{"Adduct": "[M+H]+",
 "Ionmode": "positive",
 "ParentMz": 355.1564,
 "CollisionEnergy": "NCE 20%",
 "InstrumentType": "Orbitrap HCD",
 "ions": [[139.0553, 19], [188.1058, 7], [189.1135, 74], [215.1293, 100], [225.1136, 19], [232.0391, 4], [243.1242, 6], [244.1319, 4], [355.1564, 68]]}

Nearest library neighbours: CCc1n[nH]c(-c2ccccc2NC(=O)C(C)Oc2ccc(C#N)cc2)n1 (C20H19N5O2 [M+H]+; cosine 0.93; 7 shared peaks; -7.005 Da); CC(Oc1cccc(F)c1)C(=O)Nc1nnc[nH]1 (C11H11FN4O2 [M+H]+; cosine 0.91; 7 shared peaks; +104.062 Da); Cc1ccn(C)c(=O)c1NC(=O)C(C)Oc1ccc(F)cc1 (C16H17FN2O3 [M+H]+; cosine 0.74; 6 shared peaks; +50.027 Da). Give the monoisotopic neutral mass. 354.1492. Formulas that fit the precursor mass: C19H19FN4O2 (-0.2 ppm), C10H21F2N8O2P (-0.5 ppm), C21H23ClN2O (-2.2 ppm), C12H16F2N10O (+4.1 ppm), C22H26S2 (+4.3 ppm); 35 CHNOPSFCl formulas within 5 ppm. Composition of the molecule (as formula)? C19H19FN4O2. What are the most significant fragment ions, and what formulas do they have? 243.1242 C13H15N4O+, 225.1136 C13H13N4+, 215.1293 C12H15N4+, 189.1135 C10H13N4+, 139.0553 C8H8FO+. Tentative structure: CCc1nc(-c2ccccc2NC(=O)C(C)Oc2ccccc2F)n[nH]1.
